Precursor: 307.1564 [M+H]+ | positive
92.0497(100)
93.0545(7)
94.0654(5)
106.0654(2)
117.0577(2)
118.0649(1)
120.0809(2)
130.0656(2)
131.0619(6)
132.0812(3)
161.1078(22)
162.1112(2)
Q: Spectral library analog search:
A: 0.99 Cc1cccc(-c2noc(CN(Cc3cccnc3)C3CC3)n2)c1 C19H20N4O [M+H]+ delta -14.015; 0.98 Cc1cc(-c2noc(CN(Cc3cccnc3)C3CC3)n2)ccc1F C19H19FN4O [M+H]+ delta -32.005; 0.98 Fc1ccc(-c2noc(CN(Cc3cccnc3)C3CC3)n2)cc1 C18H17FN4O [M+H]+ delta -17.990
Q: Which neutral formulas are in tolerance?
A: C18H18N4O (+3.5 ppm), C12H20F2N4O3 (-4.0 ppm), C11H15FN10 (+8.5 ppm); 27 CHNOPSFCl formulas within 10 ppm
Q: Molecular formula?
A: C18H18N4O
Q: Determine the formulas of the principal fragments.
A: 161.1078 C10H13N2+; 131.0619 C8H7N2+; 94.0654 C6H8N+; 92.0497 C6H6N+
Q: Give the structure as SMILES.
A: c1ccc(-c2noc(CN(Cc3cccnc3)C3CC3)n2)cc1
Q: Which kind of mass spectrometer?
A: Bruker timsTOF Pro 2
Q: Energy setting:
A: 40 eV
Q: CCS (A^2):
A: 168.9
